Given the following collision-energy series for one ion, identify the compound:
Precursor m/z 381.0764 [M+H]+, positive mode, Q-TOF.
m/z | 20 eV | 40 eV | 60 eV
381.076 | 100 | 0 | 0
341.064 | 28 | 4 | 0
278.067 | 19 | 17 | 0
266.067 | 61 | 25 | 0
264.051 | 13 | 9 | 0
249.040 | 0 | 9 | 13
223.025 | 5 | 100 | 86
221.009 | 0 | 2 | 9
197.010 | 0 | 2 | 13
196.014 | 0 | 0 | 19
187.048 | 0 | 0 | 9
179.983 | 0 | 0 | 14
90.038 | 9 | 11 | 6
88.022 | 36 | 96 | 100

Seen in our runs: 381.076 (C14H17ClF3N4OS+) tops the low-energy scan, 88.022 (C3H6NS+) tops the high-energy scan.
fragments: 341.064 C14H15ClFN4OS+; 278.067 C11H12ClF3N3+; 266.067 C10H12ClF3N3+; 264.051 C10H10ClF3N3+; 249.040 C10H9ClF3N2+; 223.025 C8H7ClF3N2+; 179.983 C6H2ClF3N+; 90.038 C3H8NS+
formula: C14H16ClF3N4OS
smiles: O=C(C1CSCN1)N1CCN(c2ncc(C(F)(F)F)cc2Cl)CC1
